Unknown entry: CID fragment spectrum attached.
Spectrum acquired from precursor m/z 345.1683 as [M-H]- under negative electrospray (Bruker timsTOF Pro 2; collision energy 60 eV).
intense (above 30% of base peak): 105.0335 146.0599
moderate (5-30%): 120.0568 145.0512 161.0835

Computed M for [M-H]-: 345.1683 + 1.0073 = 346.1756
Elemental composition C16H22N6O3 (+0.7 ppm, RDBE 9), picked from 50 formulas within 10 ppm.
Observed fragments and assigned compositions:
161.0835 C8H9N4-, loss of C8H12N2O3
145.0512 C7H5N4-, loss of C9H16N2O3
120.0568 C6H6N3-, loss of C10H15N3O3
Hence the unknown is C1C(NC(=O)Nc2cnc3c(c2)c(C)nn3C)CCCN1C(=O)OC, corresponding to C16H22N6O3.
